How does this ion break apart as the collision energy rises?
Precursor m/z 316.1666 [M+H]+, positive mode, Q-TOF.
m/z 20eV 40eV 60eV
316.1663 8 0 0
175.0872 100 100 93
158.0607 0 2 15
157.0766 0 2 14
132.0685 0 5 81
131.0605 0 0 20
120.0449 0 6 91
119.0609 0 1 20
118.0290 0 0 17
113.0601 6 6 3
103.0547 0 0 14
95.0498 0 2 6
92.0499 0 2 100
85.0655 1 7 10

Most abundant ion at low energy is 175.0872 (C10H11N2O+); at high energy it is 92.0499 (C6H6N+).
- Write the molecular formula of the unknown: C17H21N3O3
- Identify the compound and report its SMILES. c1cc(NC(=O)C2(CN)CCCOC2)cc(-c2ncc(C)o2)c1
